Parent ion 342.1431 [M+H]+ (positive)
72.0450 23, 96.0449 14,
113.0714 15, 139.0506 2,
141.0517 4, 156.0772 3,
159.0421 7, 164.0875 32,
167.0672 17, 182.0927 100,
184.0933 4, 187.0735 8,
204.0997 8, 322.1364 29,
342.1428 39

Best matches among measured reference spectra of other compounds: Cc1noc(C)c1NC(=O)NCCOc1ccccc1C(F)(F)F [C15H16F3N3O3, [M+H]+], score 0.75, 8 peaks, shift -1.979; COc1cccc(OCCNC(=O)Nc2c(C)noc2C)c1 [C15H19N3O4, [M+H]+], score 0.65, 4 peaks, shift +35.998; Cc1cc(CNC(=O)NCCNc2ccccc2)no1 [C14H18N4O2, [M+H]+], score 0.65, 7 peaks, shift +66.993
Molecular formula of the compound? C16H18F3N3O2
Formula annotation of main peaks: 322.1364 C16H18F2N3O2+; 187.0735 C10H10F3+; 182.0927 C8H12N3O2+; 167.0672 C10H9F2+; 164.0875 C10H11FN+; 113.0714 C5H9N2O+; 96.0449 C5H6NO+; 72.0450 C3H6NO+
In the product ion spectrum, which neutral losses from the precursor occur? FH (hydrogen fluoride) to 322.1364
Hydrogen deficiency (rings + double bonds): 8
Elucidated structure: c1(CC(C)NC(=O)NCc2cc(C)no2)ccc(C(F)(F)F)cc1
Instrument: Bruker timsTOF Pro 2
Energy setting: 20 eV
Collision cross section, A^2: 170.3
